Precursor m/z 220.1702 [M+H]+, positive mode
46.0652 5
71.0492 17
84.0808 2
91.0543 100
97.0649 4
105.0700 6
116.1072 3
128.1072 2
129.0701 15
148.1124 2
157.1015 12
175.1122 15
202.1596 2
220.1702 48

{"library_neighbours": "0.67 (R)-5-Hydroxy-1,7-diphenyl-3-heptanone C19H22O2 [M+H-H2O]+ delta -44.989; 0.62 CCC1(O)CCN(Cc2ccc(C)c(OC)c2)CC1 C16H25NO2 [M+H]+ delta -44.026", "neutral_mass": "219.1623", "formula": "C14H21NO", "fragments": "129.0701 C10H9+, 91.0543 C7H7+, 71.0492 C4H7O+", "smiles": "CCNC(Cc1ccccc1)C1CCCO1", "name": "Zylofuramine", "instrument": "Orbitrap ID-X", "collision_energy": "30% (normalized)"}
